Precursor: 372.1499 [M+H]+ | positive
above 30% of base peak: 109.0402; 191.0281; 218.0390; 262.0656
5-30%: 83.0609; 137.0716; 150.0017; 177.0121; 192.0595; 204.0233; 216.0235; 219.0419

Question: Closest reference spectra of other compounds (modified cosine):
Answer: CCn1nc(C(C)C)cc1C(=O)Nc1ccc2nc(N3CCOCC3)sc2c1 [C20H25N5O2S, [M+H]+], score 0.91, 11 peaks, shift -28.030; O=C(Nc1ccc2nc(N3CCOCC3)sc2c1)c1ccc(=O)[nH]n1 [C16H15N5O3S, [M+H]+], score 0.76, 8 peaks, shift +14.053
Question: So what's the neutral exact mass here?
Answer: 371.1416
Question: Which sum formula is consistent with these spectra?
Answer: C18H21N5O2S
Question: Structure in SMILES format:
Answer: CCn1nc(C)cc1C(=O)Nc1ccc2nc(N3CCOCC3)sc2c1
Question: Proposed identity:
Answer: 1-ethyl-3-methyl-N-[2-(morpholin-4-yl)-1,3-benzothiazol-6-yl]-1H-pyrazole-5-carboxamide
Question: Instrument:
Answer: Bruker timsTOF Pro 2
Question: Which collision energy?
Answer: 60 eV
Question: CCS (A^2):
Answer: 200.7
